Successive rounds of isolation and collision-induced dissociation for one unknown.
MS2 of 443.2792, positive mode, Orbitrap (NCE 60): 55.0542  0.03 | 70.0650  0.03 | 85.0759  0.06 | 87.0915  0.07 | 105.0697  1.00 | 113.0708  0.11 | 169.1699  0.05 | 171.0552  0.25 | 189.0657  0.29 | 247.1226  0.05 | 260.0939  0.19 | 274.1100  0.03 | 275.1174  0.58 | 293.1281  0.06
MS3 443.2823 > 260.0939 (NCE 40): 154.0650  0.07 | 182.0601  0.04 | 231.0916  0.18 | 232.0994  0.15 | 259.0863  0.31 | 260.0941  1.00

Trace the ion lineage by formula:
C28H35N4O+ -(C11H23N2)-> C17H12N2O+
ADDUCT: [M+H]+
FORMULA: C28H34N4O
SMILES: Cc1ccc(Cn2cc(-c3ccncc3)cc2C(=O)N2CCN(C3CCCCC3)CC2)cc1
NAME: 1-CYCLOHEXYL-4-{1-[(4-METHYLPHENYL)METHYL]-4-(PYRIDIN-4-YL)-1H-PYRROLE-2-CARBONYL}PIPERAZINE
